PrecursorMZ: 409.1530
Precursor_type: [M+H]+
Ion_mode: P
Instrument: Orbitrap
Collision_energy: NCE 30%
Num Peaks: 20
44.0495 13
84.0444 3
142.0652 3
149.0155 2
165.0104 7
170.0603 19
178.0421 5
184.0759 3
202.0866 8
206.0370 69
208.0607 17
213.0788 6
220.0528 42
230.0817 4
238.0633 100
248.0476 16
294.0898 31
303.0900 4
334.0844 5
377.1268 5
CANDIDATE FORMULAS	C12H27Cl2FN6O4 (+0.6 ppm), C11H27ClFN6O5P (+1.0 ppm), C20H25ClN2O5 (+1.3 ppm), C20H21N6O2P (-1.6 ppm), C22H16N8O (+2.5 ppm); 85 CHNOPSFCl formulas within 5 ppm
FORMULA	C20H25ClN2O5
FRAGMENTS	294.0898 C15H17ClNO3+, 248.0476 C13H11ClNO2+, 238.0633 C12H13ClNO2+, 220.0528 C12H11ClNO+, 208.0607 C10H10NO4+, 206.0370 C11H9ClNO+, 170.0603 C11H8NO+, 44.0495 C2H6N+
